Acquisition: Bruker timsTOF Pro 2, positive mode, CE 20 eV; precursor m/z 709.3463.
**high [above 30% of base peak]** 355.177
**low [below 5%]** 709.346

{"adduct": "[2M+H]+", "formula": "C19H22N4O3", "fragments": "355.177 C19H23N4O3+", "smiles": "Cc1ccc(NC(=O)c2cc3n(n2)CCC3)cc1C(=O)N1CCOCC1"}
